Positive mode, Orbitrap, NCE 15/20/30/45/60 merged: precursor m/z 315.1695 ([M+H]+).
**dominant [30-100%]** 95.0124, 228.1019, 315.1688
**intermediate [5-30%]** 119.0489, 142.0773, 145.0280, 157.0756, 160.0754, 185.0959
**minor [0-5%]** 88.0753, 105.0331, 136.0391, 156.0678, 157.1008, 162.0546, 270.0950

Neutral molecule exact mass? 314.1630. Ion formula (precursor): C18H23N2O3+. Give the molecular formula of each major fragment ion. 228.1019 C14H14NO2+; 185.0959 C13H13O+; 160.0754 C10H10NO+; 157.0756 C10H9N2+; 95.0124 C5H3O2+. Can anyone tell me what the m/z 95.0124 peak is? C5H3O2+. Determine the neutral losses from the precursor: C4H9NO (morpholine) to 228.1019. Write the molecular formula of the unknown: C18H22N2O3. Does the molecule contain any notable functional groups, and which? amide, tertiary amine, benzene ring, morpholine, furan. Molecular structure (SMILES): Cc1ccc(C(CNC(=O)c2ccco2)N2CCOCC2)cc1.
